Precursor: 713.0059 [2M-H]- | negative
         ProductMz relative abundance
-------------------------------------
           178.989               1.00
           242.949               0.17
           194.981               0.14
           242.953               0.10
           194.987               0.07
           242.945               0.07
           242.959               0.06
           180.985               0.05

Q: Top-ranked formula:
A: C12H11ClF3NO4S
Q: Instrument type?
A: Bruker timsTOF Pro 2
Q: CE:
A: 60 eV
Q: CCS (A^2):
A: 226.2
